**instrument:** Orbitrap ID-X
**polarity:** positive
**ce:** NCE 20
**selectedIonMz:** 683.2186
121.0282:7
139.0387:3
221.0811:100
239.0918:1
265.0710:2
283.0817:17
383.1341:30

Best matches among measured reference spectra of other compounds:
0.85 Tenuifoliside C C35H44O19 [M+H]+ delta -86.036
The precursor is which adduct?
[M+H]+
Neutral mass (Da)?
682.2109
Write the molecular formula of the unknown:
C31H38O17
Can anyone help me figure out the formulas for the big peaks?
383.1341 C18H23O9+; 283.0817 C13H15O7+; 221.0811 C12H13O4+; 121.0282 C7H5O2+
Based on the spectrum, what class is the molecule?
Phenylpropanoids and polyketides > Cinnamic acids and derivatives > Hydroxycinnamic acids and derivatives
What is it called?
Tenuifoliside A
Structural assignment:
COc1cc(C=CC(=O)OC2C(O)C(CO)OC2(CO)OC2OC(COC(=O)c3ccc(O)cc3)C(O)C(O)C2O)cc(OC)c1OC
Family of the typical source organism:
Polygalaceae
